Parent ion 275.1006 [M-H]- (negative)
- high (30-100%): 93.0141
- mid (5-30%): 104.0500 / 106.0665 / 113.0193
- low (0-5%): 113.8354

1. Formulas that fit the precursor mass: C15H14F2N2O (+1.7 ppm), C11H21N2O2PS (+6.3 ppm), C9H17ClN6O2 (-8.2 ppm), C11H20ClF3O2 (-9.1 ppm), C9H19ClF2N2O3 (+9.6 ppm); 23 CHNOPSFCl formulas within 10 ppm
2. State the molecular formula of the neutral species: C15H14F2N2O
3. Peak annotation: 113.0193 C6H3F2-; 106.0665 C7H8N-; 93.0141 C6H2F-
4. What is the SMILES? O=C(NCc1cc(F)cc(F)c1)c1[nH]ccc1C1CC1
5. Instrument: Bruker timsTOF Pro 2
6. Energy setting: 60 eV
7. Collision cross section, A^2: 175.4
